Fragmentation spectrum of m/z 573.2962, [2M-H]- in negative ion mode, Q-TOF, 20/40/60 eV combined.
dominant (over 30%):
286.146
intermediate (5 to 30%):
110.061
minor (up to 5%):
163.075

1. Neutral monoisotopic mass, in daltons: 287.1521
2. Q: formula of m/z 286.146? C17H20NO3-
3. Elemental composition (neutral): C17H21NO3
4. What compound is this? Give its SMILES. Cc1cccc(CC(CNC(=O)C2CC=CC2)C(=O)O)c1
